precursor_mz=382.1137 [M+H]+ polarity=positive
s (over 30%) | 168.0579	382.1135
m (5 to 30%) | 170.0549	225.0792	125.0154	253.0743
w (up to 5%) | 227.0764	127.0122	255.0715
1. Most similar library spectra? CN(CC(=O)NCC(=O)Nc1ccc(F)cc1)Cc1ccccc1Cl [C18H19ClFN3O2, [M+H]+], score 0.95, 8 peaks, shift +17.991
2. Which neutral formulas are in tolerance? C18H18ClF2N3O2 (+2.3 ppm), C16H14F3N5O3 (+4.1 ppm), C15H25Cl2N3O2S (+5.2 ppm), C16H22F3NO2S2 (+5.3 ppm); 132 CHNOPSFCl formulas within 10 ppm
3. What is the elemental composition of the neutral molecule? C18H18ClF2N3O2
4. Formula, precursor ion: C18H19ClF2N3O2+
5. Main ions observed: 253.0743 C12H14ClN2O2+; 225.0792 C11H14ClN2O+; 125.0154 C7H6Cl+
6. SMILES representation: CN(CC(=O)NCC(=O)Nc1ccc(F)c(F)c1)Cc1cccc(Cl)c1
7. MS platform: Bruker timsTOF Pro 2
8. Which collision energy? 20 eV
9. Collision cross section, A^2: 194.3
